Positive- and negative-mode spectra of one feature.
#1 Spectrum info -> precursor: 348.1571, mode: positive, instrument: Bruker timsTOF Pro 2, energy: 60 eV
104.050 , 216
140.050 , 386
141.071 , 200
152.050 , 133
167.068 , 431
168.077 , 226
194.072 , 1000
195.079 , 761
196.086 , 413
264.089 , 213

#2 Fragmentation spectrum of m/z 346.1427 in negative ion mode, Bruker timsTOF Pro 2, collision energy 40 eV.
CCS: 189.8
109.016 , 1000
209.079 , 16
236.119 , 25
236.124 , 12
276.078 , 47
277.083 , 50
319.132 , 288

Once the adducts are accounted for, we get 347.1498 from 348.1571 as [M+H]+; 347.1500 from 346.1427 as [M-H]-.
1. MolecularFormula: C18H17N7O
2. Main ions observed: from the [M+H]+ precursor, 196.086 C12H10N3+; 194.072 C12H8N3+
3. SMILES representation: c1cccc(-c2cc(C(=O)Nc3nnc[nH]3)c3cnn(C(C)C)c3n2)c1
